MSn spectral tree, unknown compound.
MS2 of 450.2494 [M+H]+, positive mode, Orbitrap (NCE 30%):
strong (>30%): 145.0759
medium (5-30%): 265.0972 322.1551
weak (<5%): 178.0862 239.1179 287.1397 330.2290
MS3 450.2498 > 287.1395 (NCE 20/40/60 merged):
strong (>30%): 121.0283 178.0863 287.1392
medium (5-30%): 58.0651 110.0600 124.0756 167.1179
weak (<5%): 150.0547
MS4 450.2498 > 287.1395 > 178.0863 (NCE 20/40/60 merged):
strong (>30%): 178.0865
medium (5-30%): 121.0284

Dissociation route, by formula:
C25H32N5O3+ -(C9H13N3)-> C16H19N2O3+ -(C6H7NO)-> C10H12NO2+
1. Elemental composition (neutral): C25H31N5O3
2. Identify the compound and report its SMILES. Cc1ccc2nc(COc3ccccc3C(=O)NCCCN3CCCC(C(N)=O)C3)cn2c1
